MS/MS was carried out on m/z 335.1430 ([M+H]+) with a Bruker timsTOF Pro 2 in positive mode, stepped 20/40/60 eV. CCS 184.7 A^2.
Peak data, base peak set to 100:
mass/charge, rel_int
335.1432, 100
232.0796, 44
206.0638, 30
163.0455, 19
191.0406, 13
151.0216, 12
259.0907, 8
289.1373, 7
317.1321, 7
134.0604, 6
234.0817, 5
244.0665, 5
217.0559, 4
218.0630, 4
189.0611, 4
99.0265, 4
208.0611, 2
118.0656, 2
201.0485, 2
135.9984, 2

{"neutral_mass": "334.1351", "precursor_ion": "C17H23N2O3S+", "fragments": "259.0907 C14H15N2OS+, 232.0796 C13H14NOS+, 206.0638 C11H12NOS+, 191.0406 C10H9NOS+, 163.0455 C9H9NS+", "formula": "C17H22N2O3S", "rdbe": "8", "groups": "amide; alcohol; methoxy; benzene ring; thiazole", "smiles": "COc1ccc(-c2nc(C)c(C(C)NC(=O)C(C)(C)O)s2)cc1"}
